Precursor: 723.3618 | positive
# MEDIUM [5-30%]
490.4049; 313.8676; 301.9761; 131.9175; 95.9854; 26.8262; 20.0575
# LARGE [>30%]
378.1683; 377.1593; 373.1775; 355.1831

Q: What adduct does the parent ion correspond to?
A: [2M+Na]+
Q: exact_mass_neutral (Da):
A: 350.1855
Q: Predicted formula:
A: C19H22N6O
Q: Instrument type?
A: Bruker timsTOF Pro 2
Q: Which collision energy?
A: 40 eV
Q: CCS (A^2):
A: 261.4
